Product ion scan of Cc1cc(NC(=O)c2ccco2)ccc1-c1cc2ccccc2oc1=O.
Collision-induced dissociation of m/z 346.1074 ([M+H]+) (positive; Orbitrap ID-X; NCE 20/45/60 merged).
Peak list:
95.0124 (815) = C5H3O2+,
178.0781 (41) = C14H10+,
179.0859 (52) = C14H11+,
222.0916 (50) = C15H12NO+,
234.0916 (88) = C16H12NO+,
235.0755 (192) = C16H11O2+,
250.0863 (281) = C16H12NO2+,
278.0815 (160) = C17H12NO3+,
300.1024 (33) = C20H14NO2+,
318.1125 (29) = C20H16NO3+,
328.0970 (60) = C21H14NO3+,
346.1072 (1000) = C21H16NO4+
